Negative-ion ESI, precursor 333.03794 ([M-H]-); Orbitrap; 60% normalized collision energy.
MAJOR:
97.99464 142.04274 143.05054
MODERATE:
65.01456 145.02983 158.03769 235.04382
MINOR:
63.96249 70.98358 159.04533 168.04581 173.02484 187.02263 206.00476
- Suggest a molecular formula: C15H14N2O3S2
- Structure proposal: S(=O)(=O)(Nc1nccs1)c1ccc(OCC)c2ccccc12
- Any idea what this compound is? 4-ethoxy-N-(1,3-thiazol-2-yl)-1-naphthalenesulfonamide
